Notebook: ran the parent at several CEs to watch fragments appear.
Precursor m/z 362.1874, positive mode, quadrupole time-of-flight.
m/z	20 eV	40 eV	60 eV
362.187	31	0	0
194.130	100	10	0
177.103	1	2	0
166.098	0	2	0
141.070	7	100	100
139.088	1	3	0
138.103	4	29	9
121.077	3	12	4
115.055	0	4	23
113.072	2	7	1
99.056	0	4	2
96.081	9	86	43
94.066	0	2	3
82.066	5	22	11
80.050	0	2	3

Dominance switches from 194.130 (C10H16N3O+) to 141.070 (C11H9+) across the collision energy range.
{"adduct": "[M+H]+", "fragments": "194.130 C10H16N3O+, 141.070 C11H9+, 138.103 C7H12N3+, 121.077 C7H9N2+, 96.081 C6H10N+", "formula": "C22H23N3O2", "smiles": "CCc1nnc(C23CCC2CCN3C(=O)Cc2cccc3ccccc23)o1"}
